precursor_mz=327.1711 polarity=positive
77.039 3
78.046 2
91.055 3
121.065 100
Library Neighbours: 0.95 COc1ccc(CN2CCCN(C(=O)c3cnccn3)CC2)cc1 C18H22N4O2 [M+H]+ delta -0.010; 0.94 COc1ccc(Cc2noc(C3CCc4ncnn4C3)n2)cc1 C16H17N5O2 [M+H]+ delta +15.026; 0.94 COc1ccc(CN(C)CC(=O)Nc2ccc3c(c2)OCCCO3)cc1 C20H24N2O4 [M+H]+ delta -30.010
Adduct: [M+H]+
Formula: C19H22N2O3
Fragments: 121.065 C8H9O+, 77.039 C6H5+
Groups: methoxy; urea; benzene ring
Name: 3-[(2,3-dihydro-1-benzofuran-2-yl)methyl]-1-[(4-methoxyphenyl)methyl]-1-methylurea
Smiles: COc1ccc(CN(C)C(=O)NCC2Cc3ccccc3O2)cc1
Instrument: Bruker timsTOF Pro 2
Collision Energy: 40 eV
Ccs: 175.5
